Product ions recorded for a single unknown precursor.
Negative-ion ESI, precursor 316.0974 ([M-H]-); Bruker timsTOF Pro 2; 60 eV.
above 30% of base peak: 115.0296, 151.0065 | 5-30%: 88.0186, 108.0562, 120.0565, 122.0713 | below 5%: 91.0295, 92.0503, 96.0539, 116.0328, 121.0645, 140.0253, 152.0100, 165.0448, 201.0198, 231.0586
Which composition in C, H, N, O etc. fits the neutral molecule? C15H16ClN5O. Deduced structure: COC1CC(c2nc(C)n[nH]2)N(c2ccc(C#N)c(Cl)c2)C1.
